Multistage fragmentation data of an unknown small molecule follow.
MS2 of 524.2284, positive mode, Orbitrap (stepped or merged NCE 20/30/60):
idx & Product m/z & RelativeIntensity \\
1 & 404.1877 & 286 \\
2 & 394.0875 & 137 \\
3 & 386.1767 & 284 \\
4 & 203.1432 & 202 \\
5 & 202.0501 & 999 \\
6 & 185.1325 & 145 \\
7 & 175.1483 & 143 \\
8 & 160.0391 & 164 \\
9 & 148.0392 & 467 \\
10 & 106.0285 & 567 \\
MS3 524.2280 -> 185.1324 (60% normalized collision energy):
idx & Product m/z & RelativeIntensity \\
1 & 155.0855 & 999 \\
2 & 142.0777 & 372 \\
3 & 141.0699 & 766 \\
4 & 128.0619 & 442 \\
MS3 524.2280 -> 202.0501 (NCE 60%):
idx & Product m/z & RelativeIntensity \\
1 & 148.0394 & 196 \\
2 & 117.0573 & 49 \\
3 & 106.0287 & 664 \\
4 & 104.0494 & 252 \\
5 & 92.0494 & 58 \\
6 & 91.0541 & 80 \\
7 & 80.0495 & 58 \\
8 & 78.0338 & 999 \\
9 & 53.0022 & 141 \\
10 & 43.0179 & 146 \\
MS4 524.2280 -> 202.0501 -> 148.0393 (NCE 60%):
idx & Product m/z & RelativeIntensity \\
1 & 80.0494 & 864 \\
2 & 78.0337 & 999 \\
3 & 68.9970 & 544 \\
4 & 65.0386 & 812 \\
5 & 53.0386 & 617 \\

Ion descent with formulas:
C29H34NO8+ -(C18H26O5)-> C11H8NO3+ -(C3H2O)-> C8H6NO2+
Q: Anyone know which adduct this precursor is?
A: [M+H-H2O]+
Q: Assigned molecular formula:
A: C29H35NO9
Q: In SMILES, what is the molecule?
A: CC(=O)OCC1(C)C(OC(C)=O)CCC2(C)C1CC(O)C1(C)Oc3cc(-c4cccnc4)oc(=O)c3C(O)C21
Q: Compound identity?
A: 7-deacetylpyripyropene A
Q: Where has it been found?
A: Neosartorya pseudofischeri, Aspergillus fumigatus, among others
